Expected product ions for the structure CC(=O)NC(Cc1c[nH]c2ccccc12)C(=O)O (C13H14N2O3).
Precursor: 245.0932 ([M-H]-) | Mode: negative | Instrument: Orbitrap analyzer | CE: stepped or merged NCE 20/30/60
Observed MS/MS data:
Abundant, >30% | 74.0243 [C2H4NO2-] 116.0349 [C4H6NO3-] 203.0821 [C11H11N2O2-] 245.0923 [C13H13N2O3-]
Less abundant, 5-30% | 41.9981 [CNO-] 58.0294 [C2H4NO-] 70.0294 [C3H4NO-] 72.0450 [C3H6NO-] 98.0243 [C4H4NO2-] 116.0502 [C8H6N-] 159.0925 [C10H11N2-] 201.1028 [C12H13N2O-]
